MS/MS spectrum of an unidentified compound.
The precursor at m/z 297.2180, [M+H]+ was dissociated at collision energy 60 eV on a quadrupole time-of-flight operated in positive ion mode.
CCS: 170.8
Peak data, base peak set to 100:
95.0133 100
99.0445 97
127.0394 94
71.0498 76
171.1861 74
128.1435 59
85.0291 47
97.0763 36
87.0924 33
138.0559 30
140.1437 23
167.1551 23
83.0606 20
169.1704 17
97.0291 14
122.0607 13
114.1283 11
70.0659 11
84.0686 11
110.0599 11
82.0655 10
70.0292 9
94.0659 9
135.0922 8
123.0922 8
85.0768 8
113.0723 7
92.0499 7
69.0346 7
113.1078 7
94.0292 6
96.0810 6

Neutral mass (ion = [M+H]+): 297.2180 - 1.0073 = 296.2107 Da.
Got 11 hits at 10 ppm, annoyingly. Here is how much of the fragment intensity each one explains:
C16H28N2O3 +2.5 ppm, 98%
C14H30F2N2S +3.2 ppm, 39%
C14H25FN6 -5.9 ppm, 43%
C10H29N6O2P +6.0 ppm, 38%
C11H26F2N6O -9.8 ppm, 37%
Under C16H28N2O3, m/z 95.0133 reads as C5H3O2+; under C14H25FN6 it has no valid formula.
The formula C16H28N2O3 best accounts for the observed fragments, at +2.5 ppm and RDBE 4.
Assign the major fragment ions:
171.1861 C10H23N2+, loss of C6H6O3
127.0394 C6H7O3+, loss of C10H22N2
99.0445 C5H7O2+, loss of C11H22N2O
95.0133 C5H3O2+, loss of C11H26N2O
71.0498 C4H7O+, loss of C12H22N2O2
Fragment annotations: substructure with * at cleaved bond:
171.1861 *N1CCN(CCC(C)(C)C)CC1
127.0394 *C(=O)C1CC1C(=O)OC
99.0445 *C1CC1C(=O)OC
95.0133 *C(=O)C1CC1C(*)=O
Assigned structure COC(=O)C1CC1C(=O)N1CCN(CCC(C)(C)C)CC1; molecular formula C16H28N2O3.
Isomeric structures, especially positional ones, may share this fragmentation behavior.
